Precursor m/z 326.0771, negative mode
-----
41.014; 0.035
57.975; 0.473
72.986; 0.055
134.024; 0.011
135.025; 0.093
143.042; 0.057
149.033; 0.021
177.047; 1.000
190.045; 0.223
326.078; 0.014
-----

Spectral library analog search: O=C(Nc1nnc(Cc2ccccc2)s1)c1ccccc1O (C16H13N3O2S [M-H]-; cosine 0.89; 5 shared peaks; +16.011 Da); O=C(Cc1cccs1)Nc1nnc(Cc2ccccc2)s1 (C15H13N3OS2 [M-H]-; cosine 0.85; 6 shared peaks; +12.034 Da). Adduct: [M-H]-. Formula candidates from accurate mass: C17H14FN3OS (+0.7 ppm), C8H14F5N3O5 (-3.0 ppm), C16H13N3O5 (-3.5 ppm); 34 CHNOPSFCl formulas within 5 ppm. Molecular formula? C17H14FN3OS. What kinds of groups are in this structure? amide; benzene ring; aryl fluoride. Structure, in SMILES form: Cc1ccccc1-c1nnc(NC(=O)Cc2ccc(F)cc2)s1. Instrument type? Orbitrap ID-X. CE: 45% (normalized).
